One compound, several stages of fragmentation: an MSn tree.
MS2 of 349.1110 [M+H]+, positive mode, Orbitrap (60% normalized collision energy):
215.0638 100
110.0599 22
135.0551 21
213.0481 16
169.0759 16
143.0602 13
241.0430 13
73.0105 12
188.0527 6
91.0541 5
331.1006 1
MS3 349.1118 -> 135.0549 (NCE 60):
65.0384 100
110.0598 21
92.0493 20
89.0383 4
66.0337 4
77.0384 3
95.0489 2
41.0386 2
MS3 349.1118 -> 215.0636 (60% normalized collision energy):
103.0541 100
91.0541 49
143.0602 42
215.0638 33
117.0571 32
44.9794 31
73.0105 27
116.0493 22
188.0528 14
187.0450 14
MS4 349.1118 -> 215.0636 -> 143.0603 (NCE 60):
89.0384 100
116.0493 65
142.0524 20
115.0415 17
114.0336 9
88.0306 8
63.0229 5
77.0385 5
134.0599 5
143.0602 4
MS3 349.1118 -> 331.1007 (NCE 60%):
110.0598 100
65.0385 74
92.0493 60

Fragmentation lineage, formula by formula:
C19H17N4OS+ -(C12H10N2S)-> C7H7N2O+
C19H17N4OS+ -(C7H6N2O)-> C12H11N2S+
C19H17N4OS+ -(H2O)-> C19H15N4S+
Suggest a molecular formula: C19H16N4OS
Structure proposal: Cc1ccnc(NC(=O)c2sc3nc(-c4ccccc4)cn3c2C)c1
Substance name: SDCCGSBI-0133601.P001
